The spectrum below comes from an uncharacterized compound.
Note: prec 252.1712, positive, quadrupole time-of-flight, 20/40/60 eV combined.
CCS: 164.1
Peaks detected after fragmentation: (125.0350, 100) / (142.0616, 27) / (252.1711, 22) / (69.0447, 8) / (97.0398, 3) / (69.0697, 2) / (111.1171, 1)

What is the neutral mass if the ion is [M+H]+? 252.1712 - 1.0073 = 251.1639 Da.
Neutral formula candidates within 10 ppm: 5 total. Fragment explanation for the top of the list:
C13H21N3O2 +2.2 ppm, 100%
C10H22FN3O3 -2.4 ppm, 3%
C11H26NO3P -4.4 ppm, 94%
C12H26ClNO2 -5.1 ppm, 71%
C8H22ClN7 +5.6 ppm, 93%
For C13H21N3O2, m/z 69.0447 corresponds to C3H5N2+; C11H26NO3P offers no such fragment.
Selected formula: C13H21N3O2 (error +2.2 ppm, RDBE 5).
Diagnostic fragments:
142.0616 C5H8N3O2+, loss of C8H14
125.0350 C5H5N2O2+, loss of C8H17N
69.0447 C3H5N2+, loss of C10H17NO2
Note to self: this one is C1CC(C)(C)CCC1NC(=O)c1cn(C)c(=O)[nH]1, C13H21N3O2.
